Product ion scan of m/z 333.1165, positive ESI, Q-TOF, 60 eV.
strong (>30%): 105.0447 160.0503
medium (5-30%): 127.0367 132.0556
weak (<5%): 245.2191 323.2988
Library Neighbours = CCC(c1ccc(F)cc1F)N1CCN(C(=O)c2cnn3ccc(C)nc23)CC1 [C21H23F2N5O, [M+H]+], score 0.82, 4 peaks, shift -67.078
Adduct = [M+H]+
Formula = C16H14F2N4O2
Fragments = 160.0503 C8H6N3O+; 132.0556 C7H6N3+; 127.0367 C7H5F2+
Rdbe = 11
Smiles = Cc1nn2cccnc2c1C(=O)NCCOc1ccc(F)c(F)c1
